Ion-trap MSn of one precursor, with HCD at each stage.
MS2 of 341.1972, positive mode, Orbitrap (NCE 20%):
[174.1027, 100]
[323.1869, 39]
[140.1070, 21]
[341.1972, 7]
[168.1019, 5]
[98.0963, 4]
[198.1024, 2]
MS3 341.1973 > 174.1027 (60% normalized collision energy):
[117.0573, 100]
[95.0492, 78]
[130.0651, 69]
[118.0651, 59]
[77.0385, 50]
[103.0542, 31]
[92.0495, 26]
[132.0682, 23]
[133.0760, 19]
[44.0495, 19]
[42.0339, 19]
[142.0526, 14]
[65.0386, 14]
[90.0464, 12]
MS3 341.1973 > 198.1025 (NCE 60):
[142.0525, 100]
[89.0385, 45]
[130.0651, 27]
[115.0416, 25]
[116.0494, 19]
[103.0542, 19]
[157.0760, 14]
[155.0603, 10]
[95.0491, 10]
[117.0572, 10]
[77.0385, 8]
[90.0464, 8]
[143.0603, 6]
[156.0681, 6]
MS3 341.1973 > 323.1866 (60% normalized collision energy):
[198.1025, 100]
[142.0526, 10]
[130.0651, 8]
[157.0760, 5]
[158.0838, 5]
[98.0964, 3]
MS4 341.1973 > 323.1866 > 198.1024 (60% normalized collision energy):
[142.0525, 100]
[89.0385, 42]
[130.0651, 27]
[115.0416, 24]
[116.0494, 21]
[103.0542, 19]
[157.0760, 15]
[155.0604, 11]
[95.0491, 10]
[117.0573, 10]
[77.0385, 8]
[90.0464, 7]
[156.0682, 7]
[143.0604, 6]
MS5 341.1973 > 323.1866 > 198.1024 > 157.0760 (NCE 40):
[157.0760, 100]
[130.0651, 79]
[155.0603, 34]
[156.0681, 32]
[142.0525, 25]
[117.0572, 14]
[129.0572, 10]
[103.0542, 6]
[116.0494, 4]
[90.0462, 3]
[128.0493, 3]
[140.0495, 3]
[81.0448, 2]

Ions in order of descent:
C19H25N4O2+ -(C9H13NO2)-> C10H12N3+
C19H25N4O2+ -(C7H13NO2)-> C12H12N3+
C19H25N4O2+ -(H2O)-> C19H23N4O+ -(C7H11NO)-> C12H12N3+ -(C2H3N)-> C10H9N2+
Question: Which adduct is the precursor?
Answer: [M+H]+
Question: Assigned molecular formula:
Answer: C19H24N4O2
Question: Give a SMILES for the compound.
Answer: CC(=O)NC1(C(=O)Nc2cc(C)n(-c3ccccc3)n2)CCCCC1
